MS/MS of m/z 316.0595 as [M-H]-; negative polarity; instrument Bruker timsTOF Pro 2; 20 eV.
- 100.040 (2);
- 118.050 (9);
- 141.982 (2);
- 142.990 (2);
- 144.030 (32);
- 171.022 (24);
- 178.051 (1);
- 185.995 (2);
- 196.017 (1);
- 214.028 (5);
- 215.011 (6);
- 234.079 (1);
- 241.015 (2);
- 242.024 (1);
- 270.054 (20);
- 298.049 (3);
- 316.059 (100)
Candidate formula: C13H16ClNO6. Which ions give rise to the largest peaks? 298.049 C13H13ClNO5-; 270.054 C12H13ClNO4-; 214.028 C9H9ClNO3-; 171.022 C8H8ClO2-; 144.030 C5H6NO4-; 118.050 C4H8NO3-. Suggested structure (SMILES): CCOc1cc(C(=O)NCC(C)(O)C(=O)O)cc(Cl)c1O.
